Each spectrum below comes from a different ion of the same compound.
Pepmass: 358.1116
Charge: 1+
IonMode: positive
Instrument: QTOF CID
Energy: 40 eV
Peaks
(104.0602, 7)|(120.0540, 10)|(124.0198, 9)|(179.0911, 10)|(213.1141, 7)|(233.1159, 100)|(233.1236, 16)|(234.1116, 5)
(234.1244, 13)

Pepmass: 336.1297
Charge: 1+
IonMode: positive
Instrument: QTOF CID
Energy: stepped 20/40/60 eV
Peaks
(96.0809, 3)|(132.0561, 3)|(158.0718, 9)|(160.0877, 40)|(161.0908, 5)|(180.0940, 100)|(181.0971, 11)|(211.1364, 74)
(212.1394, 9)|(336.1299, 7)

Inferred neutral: 335.1224 from 358.1116 as [M+Na]+, 335.1224 from 336.1297 as [M+H]+
Q: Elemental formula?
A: C15H18FN5OS
Q: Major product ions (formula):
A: from the [M+Na]+ precursor, 234.1116 C9H14FN5Na+; 233.1159 C10H15FN4Na+
Q: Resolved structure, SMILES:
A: n1cccc(N2CC(F)CC2CN(C)C(=O)Nc2ccsc2)n1
